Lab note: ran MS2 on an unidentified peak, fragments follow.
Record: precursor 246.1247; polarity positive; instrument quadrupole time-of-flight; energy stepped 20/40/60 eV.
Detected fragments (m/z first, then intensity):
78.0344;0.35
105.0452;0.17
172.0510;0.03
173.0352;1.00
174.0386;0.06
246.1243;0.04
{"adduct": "[M+H]+", "formula": "C13H15N3O2", "smiles": "CCC(C)NC(=O)c1cnc2ccccn2c1=O"}
